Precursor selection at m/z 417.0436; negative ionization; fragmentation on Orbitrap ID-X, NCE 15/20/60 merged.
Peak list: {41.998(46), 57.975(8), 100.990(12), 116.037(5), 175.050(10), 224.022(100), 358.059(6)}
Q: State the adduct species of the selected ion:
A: [M-H]-
Q: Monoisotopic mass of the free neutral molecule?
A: 418.0503
Q: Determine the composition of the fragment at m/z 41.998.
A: CNO-
Q: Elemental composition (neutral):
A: C18H15ClN4O4S
Q: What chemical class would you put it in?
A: N-phenylthioureas
Q: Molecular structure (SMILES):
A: COC(=O)c1ccc(NC(=S)NC(=O)c2ccc(Cn3cc(Cl)cn3)o2)cc1
